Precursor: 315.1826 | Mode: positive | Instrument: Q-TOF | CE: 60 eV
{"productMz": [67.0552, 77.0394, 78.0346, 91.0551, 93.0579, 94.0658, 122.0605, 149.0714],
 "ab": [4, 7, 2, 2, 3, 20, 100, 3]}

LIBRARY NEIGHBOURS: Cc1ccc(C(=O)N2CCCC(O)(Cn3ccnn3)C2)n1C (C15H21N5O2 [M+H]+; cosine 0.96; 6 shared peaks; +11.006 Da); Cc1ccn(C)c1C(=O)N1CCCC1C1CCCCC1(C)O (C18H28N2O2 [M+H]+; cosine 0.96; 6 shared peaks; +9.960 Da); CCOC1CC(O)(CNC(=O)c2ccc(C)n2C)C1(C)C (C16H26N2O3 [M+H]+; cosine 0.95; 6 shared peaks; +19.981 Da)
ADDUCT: [M+H]+
NEUTRAL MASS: 314.1743
FORMULA: C17H22N4O2
FRAGMENTS: 122.0605 C7H8NO+, 94.0658 C6H8N+, 93.0579 C6H7N+, 77.0394 C6H5+, 67.0552 C5H7+
SMILES: Cc1nnc(C2CC23CCN(C(=O)c2ccc(C)n2C)CC3)o1
NAME: 6-(1,5-dimethyl-1H-pyrrole-2-carbonyl)-1-(5-methyl-1,3,4-oxadiazol-2-yl)-6-azaspiro[2.5]octane
